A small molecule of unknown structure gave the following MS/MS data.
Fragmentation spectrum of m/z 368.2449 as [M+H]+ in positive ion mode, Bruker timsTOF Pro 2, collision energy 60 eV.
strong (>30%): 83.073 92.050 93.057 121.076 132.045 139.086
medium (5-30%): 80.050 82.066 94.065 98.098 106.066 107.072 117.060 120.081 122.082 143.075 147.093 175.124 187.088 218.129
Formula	C21H29N5O
Groups	tertiary amine; urea; benzene ring; pyridine; piperidine
Smiles	CN(C)Cc1cccc(NC(=O)NC2CCN(Cc3ccccn3)CC2)c1
